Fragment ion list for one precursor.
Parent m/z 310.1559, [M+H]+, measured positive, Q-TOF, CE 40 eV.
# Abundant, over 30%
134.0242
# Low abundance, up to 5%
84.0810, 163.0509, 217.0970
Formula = C18H19N3O2
Groups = amide; aniline nitrogen; nitrile; benzene ring; piperidine; furan
Smiles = Cc1oc(C#N)cc1C(=O)N1CCCC(Nc2ccccc2)C1
